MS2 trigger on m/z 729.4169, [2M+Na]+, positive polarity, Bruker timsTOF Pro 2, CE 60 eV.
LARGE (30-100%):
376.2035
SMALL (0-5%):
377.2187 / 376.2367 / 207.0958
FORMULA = C18H31N3O2S
